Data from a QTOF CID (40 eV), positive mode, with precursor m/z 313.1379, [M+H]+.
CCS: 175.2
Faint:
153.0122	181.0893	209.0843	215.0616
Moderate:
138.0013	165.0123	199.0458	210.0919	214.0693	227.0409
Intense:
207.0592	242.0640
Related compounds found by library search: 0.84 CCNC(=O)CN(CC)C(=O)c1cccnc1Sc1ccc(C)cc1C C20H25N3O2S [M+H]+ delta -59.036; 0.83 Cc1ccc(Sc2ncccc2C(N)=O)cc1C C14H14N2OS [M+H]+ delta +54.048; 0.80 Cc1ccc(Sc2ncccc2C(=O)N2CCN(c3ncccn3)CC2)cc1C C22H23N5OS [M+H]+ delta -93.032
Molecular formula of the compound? C18H20N2OS
Write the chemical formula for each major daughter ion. 242.0640 C14H12NOS+; 227.0409 C13H9NOS+; 214.0693 C13H12NS+; 207.0592 C10H11N2OS+; 199.0458 C12H9NS+; 165.0123 C7H5N2OS+; 153.0122 C6H5N2OS+; 138.0013 C6H4NOS+
Assigned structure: Cc1ccc(C)c(Sc2ncccc2C(=O)N2CCCC2)c1
